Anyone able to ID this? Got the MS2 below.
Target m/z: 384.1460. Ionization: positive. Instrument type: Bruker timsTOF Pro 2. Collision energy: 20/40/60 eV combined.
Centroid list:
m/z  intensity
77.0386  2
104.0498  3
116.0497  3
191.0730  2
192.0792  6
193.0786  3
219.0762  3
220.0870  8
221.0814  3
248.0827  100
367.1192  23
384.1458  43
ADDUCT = [M+H]+
FRAGMENTS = 367.1192 C22H15N4O2+; 248.0827 C15H10N3O+; 220.0870 C14H10N3+
DIAGNOSTIC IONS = 77.0386 = phenyl
FORMULA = C22H17N5O2
SMILES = NC(=O)c1ccc(NC(=O)c2cn(-c3ccccc3)nc2-c2cccnc2)cc1
